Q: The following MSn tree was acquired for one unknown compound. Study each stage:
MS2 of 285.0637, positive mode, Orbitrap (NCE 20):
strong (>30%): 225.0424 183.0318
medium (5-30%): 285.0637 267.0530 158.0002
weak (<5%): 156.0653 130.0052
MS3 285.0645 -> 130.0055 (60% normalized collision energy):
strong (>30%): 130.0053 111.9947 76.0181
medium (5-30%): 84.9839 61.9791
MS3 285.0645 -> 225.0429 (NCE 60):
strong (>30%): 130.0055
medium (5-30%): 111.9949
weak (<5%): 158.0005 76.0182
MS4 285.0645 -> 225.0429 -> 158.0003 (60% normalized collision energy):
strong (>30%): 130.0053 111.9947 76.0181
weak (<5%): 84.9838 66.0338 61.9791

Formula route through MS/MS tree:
C12H14ClN2O4+ -(C2H4O2)-> C10H10ClN2O2+
By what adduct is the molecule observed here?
[M+H]+
Best-fit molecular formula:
C12H13ClN2O4
Give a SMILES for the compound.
O=C(O)CC1COCCN1C(=O)c1ccc(Cl)cn1
